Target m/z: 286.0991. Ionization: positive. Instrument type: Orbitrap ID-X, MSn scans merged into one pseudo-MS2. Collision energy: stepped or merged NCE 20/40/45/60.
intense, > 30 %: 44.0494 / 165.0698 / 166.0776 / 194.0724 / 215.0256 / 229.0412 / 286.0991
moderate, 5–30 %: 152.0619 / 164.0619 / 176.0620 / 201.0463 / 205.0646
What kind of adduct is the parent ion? [M+H]+
Monoisotopic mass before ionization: 285.0920
Assign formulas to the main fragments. 166.0776 C13H10+, 165.0698 C13H9+, 44.0494 C2H6N+
Neutral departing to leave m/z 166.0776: C4H7ClNO
What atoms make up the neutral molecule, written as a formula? C17H16ClNO
Q: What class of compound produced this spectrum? Organoheterocyclic compounds > Benzoxepines > Dibenzoxepines
Structure, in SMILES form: CN1CC2c3ccccc3Oc3ccc(Cl)cc3C2C1
Compound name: Asenapine
